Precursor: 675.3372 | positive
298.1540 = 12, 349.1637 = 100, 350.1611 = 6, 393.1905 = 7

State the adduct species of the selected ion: [2M+Na]+
Provide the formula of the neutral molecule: C18H22N4O2
Precursor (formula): C36H44N8NaO4+
What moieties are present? amide, piperidine, furan
Inferred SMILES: O=C(c1cc(C2CC2)oc1C1CC1)N1CCCC(n2cncn2)C1
MS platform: Bruker timsTOF Pro 2
Collision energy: 60 eV
Collision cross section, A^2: 257.2
